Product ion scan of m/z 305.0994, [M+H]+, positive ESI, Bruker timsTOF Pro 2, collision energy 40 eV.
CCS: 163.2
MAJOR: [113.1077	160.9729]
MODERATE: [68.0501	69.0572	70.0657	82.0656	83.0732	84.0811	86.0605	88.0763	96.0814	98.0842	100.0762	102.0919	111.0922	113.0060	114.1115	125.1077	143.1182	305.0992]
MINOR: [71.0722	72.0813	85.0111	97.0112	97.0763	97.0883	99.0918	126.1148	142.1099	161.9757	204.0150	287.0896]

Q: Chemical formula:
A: C12H20N2O3S2
Q: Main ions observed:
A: 160.9729 C5H5O2S2+, 113.1077 C6H13N2+, 70.0657 C4H8N+
Q: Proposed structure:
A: Cc1ccsc1S(=O)(=O)N1CCCN(CCO)CC1
Q: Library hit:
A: 2-{4-[(3-methylthiophen-2-yl)sulfonyl]-1,4-diazepan-1-yl}ethan-1-ol
